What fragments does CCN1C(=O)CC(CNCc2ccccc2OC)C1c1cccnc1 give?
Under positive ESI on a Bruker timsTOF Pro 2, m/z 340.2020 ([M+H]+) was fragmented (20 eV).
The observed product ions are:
big peaks [above 30% of base peak]:
121.0651
mid-size peaks [5-30%]:
91.0548 / 338.1889 / 340.2030
CCS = 181.2
